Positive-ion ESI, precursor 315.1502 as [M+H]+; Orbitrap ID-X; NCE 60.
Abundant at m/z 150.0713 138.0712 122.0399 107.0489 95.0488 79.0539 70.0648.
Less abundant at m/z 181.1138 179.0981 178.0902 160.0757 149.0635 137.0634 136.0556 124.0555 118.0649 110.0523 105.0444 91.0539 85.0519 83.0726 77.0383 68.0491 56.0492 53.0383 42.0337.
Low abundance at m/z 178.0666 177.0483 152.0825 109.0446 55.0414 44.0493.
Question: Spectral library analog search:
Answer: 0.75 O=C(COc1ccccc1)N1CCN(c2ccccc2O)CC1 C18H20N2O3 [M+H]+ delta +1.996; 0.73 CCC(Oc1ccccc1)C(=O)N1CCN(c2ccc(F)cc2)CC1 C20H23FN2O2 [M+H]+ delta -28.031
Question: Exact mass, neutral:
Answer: 314.1431
Question: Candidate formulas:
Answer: C18H19FN2O2 (-0.4 ppm), C12H25Cl2FN4 (-3.5 ppm), C13H19F5N2O (+3.7 ppm); 21 CHNOPSFCl formulas within 5 ppm
Question: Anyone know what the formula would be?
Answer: C18H19FN2O2
Question: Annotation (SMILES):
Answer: O=C(COc1ccccc1)N1CCN(c2ccccc2F)CC1
